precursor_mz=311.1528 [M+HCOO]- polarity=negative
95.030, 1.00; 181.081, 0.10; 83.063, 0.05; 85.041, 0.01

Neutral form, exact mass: 266.1543
Composition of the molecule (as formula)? C13H19FN4O
What's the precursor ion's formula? C14H20FN4O3-
Annotation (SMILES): CC(C)NC(N)=NCCNC(=O)c1ccc(F)cc1
Identify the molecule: N-[2-({amino[(propan-2-yl)amino]methylidene}amino)ethyl]-4-fluorobenzamide
Which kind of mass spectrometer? Bruker timsTOF Pro 2
Energy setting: 60 eV
Collision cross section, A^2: 174.8
